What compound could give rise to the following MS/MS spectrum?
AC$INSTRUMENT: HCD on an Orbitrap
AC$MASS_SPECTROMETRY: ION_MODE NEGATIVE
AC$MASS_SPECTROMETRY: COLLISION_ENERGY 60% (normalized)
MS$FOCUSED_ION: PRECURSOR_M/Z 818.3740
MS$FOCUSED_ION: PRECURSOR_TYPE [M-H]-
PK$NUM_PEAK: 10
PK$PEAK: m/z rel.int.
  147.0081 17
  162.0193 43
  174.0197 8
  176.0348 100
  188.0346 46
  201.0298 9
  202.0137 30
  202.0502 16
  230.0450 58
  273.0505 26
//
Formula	C42H49N11O7
Smiles	CN(C)C(=O)c1cc2cnc(Nc3ccc(N4CCN(CCCCNC(=O)COc5cccc6c5C(=O)N(C5CCC(=O)NC5=O)C6=O)CC4)cn3)nc2n1C1CCCC1
Name	BSJ-04-132
